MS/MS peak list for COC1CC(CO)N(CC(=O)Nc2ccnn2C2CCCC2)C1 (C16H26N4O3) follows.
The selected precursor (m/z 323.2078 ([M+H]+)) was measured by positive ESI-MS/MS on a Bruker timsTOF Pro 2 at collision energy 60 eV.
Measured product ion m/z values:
# dominant
86.061 [C4H8NO+], 144.103 [C7H14NO2+]
# intermediate
80.050 [C5H6N+], 82.066 [C5H8N+], 83.050 [C5H7O+], 94.066 [C6H8N+], 112.076 [C6H10NO+]
# minor
84.081 [C5H10N+], 93.057 [C6H7N+], 96.056 [C4H6N3+]
